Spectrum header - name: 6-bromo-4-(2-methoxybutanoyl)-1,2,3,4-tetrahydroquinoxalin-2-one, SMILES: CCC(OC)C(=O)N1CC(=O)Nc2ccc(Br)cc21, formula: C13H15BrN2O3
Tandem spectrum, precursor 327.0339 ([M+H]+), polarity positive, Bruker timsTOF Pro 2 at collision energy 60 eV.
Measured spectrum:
(211.9805, 2.9)
(196.9727, 17.9) = C7H6BrN2+
(187.0851, 4.9)
(173.0721, 23.1) = C10H9N2O+
(169.0790, 2.9) = C11H9N2+
(160.0631, 4.5)
(159.0921, 53.1) = C10H11N2+
(159.0543, 3.1)
(146.0481, 4.4) = C8H6N2O+
(145.0772, 20.0)
(131.0756, 2.9)
(131.0624, 17.3) = C8H7N2+
(119.0613, 6.9) = C7H7N2+
(119.0508, 3.3)
(118.0536, 100.0) = C7H6N2+
(117.0591, 4.6) = C8H7N+
(93.0573, 5.4) = C6H7N+
(91.0413, 3.5) = C6H5N+
(73.0653, 5.8) = C4H9O+
CCS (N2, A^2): 161.7
